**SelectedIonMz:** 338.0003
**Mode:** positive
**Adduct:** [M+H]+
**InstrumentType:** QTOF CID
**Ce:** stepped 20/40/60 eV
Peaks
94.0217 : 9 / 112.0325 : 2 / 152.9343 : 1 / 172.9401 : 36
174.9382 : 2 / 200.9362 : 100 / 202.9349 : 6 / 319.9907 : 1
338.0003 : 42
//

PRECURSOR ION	C12H12BrF3NO2+
FORMULA	C12H11BrF3NO2
GROUPS	amide; alcohol; benzene ring; pyrrolidine; aryl fluoride; aryl bromide
SMILES	O=C(c1cc(F)ccc1Br)N1CCC(O)(C(F)F)C1
